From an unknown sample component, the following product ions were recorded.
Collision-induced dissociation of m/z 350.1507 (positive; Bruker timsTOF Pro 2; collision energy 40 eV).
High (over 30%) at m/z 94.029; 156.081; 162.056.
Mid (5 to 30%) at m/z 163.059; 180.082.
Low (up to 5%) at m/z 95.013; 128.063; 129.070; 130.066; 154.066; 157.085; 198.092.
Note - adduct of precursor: [M+H]+. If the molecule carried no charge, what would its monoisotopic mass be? 349.1426. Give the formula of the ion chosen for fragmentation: C20H20N3O3+. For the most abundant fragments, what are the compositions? 162.056 C9H8NO2+; 156.081 C11H10N+; 94.029 C5H4NO+. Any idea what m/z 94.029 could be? C5H4NO+. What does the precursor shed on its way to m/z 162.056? C11H12N2O. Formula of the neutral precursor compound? C20H19N3O3. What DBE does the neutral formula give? 13. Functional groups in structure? amide, aniline nitrogen, benzene ring, furan, alkyne. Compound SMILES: C#Cc1cccc(N(CC(=O)NC)Cc2nc(-c3ccco3)oc2C)c1.
